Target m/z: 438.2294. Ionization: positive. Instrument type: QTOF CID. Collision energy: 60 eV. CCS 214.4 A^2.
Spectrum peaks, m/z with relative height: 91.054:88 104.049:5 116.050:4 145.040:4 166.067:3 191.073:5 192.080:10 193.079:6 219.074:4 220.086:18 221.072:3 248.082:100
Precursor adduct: [M+H]+
Write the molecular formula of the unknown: C27H27N5O
Connectivity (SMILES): O=C(NC1CCN(Cc2ccccc2)CC1)c1cn(-c2ccccc2)nc1-c1cccnc1
